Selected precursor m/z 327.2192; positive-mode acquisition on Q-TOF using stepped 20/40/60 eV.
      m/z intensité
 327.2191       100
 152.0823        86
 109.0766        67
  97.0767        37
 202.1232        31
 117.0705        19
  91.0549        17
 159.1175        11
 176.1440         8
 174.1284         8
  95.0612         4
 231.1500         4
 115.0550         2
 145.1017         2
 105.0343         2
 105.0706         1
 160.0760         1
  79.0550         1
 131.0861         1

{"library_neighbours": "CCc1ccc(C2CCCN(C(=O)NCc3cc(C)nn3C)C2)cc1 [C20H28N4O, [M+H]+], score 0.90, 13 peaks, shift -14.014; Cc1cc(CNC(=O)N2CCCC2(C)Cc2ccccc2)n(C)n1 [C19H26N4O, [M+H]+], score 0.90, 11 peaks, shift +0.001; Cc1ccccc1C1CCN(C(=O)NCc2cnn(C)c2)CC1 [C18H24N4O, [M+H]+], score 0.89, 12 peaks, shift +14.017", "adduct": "[M+H]+", "formula": "C19H26N4O", "diagnostic_ions": "91.0549 = benzyl/tropylium", "rdbe": "9", "groups": "urea; benzene ring; pyrrolidine; pyrazole", "smiles": "Cc1cc(CNC(=O)N2CC(C)(C)CC2c2ccccc2)n(C)n1"}
